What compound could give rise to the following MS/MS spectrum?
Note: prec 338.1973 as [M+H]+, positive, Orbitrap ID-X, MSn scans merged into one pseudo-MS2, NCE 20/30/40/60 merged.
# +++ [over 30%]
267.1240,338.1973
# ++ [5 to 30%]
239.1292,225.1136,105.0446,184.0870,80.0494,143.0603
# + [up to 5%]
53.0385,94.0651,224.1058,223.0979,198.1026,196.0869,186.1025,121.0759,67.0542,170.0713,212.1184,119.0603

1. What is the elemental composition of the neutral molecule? C19H23N5O
2. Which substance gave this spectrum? 4-METHYL-2-(PYRIDIN-3-YL)-8-[2-(PYRROLIDIN-1-YL)ETHYL]-5H,6H,7H,8H-PYRIDO[2,3-D]PYRIMIDIN-7-ONE
3. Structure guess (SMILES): Cc1nc(-c2cccnc2)nc2c1CCC(=O)N2CCN1CCCC1
